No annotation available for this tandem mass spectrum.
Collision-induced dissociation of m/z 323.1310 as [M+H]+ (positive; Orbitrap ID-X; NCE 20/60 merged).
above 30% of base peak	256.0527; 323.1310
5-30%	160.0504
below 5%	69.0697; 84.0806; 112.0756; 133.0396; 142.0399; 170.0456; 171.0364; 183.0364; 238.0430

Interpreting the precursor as [M+H]+ gives M = 323.1310 - 1.0073, i.e. 322.1237 Da.
Got 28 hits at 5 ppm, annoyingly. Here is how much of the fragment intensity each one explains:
C15H16F2N4O2 -1.3 ppm, 27%
C10H17ClF2N8 +1.4 ppm, 23%
C10H14N10O3 -4.1 ppm, 24%
The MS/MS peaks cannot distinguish C15H16F2N4O2 from C10H14N10O3. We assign C15H16F2N4O2 (-1.3 ppm error, RDBE 9).
Which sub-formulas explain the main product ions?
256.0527 C13H7FN3O2+, loss of C2H10FN
160.0504 C8H6N3O+, loss of C7H11F2NO
84.0806 C5H10N+, loss of C10H7F2N3O2; tetrahydropyridinium (piperidine type)
69.0697 C5H9+, loss of C10H8F2N4O2
The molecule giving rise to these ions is O=C(c1ncn(-c2ccc(OC(F)F)cc2)n1)N1CCCCC1 (C15H16F2N4O2).
